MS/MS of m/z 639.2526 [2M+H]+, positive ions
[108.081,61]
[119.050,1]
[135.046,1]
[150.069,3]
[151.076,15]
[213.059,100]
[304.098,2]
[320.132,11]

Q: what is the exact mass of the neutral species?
319.1242
Formula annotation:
C17H21NO3S
Structure, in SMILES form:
CC(Nc1cccc(C)c1)c1ccc(S(C)(=O)=O)c(OC)c1
Instrument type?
Bruker timsTOF Pro 2
Which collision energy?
40 eV
Collision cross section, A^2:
240.1
